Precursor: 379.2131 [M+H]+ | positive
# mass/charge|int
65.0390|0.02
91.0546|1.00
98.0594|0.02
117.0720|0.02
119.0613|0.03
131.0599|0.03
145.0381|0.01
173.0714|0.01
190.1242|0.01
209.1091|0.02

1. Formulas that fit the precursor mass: C22H26N4O2 (+0.7 ppm), C18H34O6S (-4.7 ppm), C17H32FN2O4P (-6.7 ppm), C17H24F2N8 (-8.9 ppm); 51 CHNOPSFCl formulas within 10 ppm
2. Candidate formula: C22H26N4O2
3. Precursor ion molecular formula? C22H27N4O2+
4. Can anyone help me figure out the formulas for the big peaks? 91.0546 C7H7+
5. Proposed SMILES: O=C(CCn1cnc2ccccc21)NCC1CN(Cc2ccccc2)CCO1
6. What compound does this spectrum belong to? 3-(1H-1,3-benzodiazol-1-yl)-N-[(4-benzylmorpholin-2-yl)methyl]propanamide
7. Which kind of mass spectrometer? Bruker timsTOF Pro 2
8. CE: 60 eV
9. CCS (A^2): 181.8
